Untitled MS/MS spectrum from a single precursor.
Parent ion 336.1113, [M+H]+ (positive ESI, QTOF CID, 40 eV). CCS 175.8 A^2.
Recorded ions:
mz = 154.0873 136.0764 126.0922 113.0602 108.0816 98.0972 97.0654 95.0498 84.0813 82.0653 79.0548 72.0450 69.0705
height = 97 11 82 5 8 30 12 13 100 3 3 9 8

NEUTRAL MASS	335.1037
FORMULA	C16H18ClN3O3
GROUPS	lactam; methoxy; benzene ring; aryl chloride
SMILES	COc1cc(Cl)ccc1-c1noc(C2CCCCN(C)C2=O)n1
